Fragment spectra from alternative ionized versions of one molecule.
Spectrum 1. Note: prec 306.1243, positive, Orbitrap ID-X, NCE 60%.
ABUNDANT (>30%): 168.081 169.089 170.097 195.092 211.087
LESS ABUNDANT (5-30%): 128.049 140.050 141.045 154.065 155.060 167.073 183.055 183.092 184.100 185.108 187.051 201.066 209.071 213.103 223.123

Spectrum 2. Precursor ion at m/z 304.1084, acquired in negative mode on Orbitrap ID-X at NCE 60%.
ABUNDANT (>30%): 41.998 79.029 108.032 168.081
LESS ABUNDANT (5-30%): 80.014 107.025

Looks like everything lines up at 305.1170 from 306.1243 as [M+H]+, 305.1157 from 304.1084 as [M-H]- neutral.
FORMULA	C18H15N3O2
FRAGMENTS	from the [M-H]- precursor, 168.081 C12H10N-; 108.032 C5H4N2O-; 107.025 C5H3N2O-; 79.029 C4H3N2-; 41.998 CNO-
SMILES	O=C(NN=Cc1ccoc1)c1cc(C2CC2)nc2ccccc12
